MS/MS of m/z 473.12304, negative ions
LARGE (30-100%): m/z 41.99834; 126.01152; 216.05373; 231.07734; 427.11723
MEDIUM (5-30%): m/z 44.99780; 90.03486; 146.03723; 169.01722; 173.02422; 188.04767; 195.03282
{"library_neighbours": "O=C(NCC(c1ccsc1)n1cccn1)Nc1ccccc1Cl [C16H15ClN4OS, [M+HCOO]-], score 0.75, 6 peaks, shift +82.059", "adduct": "[M+HCOO]-", "formula": "C21H21ClN4O4", "fragments": "427.11723 C21H20ClN4O4-; 231.07734 C12H11N2O3-; 195.03282 C9H8ClN2O-; 169.01722 C7H6ClN2O-; 126.01152 C6H5ClN-; 90.03486 C6H4N-; 41.99834 CNO-", "diagnostic_ions": "41.99834 = cyanate", "groups": "methoxy, urea, benzene ring, aryl chloride", "smiles": "COc1ccc(-c2ccc(=O)n(CCNC(=O)Nc3ccccc3Cl)n2)cc1OC", "instrument": "Orbitrap ID-X, MSn scans merged into one pseudo-MS2", "collision_energy": "NCE 15/20/40/60 merged"}
